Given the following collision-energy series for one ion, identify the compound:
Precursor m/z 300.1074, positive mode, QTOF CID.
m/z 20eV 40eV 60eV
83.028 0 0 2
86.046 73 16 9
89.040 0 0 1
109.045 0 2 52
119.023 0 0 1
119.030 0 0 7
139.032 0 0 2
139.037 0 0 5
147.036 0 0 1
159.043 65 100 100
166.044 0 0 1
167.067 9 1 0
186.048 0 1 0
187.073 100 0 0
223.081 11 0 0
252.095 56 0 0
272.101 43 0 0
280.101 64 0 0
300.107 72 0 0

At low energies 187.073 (C10H10F3+) dominates the spectrum; 159.043 (C8H6F3+) does so at high energies.
1. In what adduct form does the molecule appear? [M+H]+
2. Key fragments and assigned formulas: 280.101 C12H12F2N5O+; 187.073 C10H10F3+; 159.043 C8H6F3+; 109.045 C7H6F+; 86.046 CH4N5+
3. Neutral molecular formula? C12H12F3N5O
4. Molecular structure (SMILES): N(C(=O)C(CC)c1cccc(C(F)(F)F)c1)c1nnn[nH]1
